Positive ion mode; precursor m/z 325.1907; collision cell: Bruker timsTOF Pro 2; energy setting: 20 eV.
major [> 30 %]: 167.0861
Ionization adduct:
[M+H]+
Monoisotopic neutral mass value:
324.1838
What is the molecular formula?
C20H24N2O2
Lost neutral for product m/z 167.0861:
C7H14N2O2
Give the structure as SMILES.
CC(C(=O)O)N1CCN(C(c2ccccc2)c2ccccc2)CC1
Putative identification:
2-[4-(diphenylmethyl)piperazin-1-yl]propanoic acid
